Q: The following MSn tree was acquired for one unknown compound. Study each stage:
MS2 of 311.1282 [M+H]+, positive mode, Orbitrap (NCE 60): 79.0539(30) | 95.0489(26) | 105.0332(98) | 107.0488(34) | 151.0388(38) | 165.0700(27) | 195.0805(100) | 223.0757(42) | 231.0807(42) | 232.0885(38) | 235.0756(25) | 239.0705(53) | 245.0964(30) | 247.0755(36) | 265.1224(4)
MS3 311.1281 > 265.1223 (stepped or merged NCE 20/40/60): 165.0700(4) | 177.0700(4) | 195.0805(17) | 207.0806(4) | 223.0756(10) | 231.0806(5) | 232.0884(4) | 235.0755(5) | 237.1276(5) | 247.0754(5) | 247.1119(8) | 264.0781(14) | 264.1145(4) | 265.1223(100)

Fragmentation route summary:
C19H19O4+ -(CH2O2)-> C18H17O2+
Question: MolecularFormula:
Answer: C19H18O4
Question: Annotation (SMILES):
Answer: CC1Cc2ccc3c(c2C(O)C1)C(=O)c1cccc(O)c1C3O
